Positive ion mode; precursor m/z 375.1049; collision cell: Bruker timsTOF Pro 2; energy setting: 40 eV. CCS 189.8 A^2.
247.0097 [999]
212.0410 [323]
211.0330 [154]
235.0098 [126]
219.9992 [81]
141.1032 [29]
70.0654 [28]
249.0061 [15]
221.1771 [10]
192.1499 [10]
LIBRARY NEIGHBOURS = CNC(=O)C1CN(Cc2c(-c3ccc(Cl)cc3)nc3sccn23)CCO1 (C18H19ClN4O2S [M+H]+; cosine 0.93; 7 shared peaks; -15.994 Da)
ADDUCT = [M+H]+
FORMULA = C18H19ClN4OS
SMILES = CNC(=O)C1CCCN1Cc1c(-c2ccc(Cl)cc2)nc2sccn12
